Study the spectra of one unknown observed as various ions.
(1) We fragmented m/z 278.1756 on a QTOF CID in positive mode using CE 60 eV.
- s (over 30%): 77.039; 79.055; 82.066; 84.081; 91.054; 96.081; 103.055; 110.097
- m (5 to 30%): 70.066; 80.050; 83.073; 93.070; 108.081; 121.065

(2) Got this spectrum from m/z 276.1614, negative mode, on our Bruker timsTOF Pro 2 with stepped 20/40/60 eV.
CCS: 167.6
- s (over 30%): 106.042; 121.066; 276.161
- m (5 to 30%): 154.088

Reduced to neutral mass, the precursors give 277.1683 from 278.1756 as [M+H]+; 277.1687 from 276.1614 as [M-H]-.
1. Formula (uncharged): C16H23NO3
2. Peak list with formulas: from the [M-H]- precursor, 154.088 C8H12NO2-; 121.066 C8H9O-; 106.042 C7H6O-
3. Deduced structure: CCc1cccc(OCCN2CCCC(C(=O)O)C2)c1
4. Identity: 1-[2-(3-ethylphenoxy)ethyl]piperidine-3-carboxylic acid
